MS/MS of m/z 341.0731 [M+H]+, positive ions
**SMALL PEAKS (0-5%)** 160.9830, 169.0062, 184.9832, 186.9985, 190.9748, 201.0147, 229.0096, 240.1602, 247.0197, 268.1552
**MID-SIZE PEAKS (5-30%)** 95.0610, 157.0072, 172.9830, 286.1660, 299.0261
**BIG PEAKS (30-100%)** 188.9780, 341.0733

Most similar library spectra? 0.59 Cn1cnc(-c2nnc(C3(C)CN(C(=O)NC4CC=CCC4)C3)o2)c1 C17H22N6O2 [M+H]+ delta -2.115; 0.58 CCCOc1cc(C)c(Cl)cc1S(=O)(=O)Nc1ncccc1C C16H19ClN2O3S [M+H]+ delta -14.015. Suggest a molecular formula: C15H17ClN2O3S. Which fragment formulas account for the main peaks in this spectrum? 299.0261 C12H12ClN2O3S+; 188.9780 C7H6ClO2S+; 172.9830 C7H6ClOS+; 157.0072 C5H5N2O2S+; 95.0610 C5H7N2+. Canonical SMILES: O(CCC)c1cc(C)c(Cl)cc1S(=O)(=O)Nc1ccccn1. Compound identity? 5-chloro-4-methyl-2-propoxy-N-(pyridin-2-yl)benzene-1-sulfonamide. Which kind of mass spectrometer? Bruker timsTOF Pro 2. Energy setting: 20 eV. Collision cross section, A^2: 176.3.
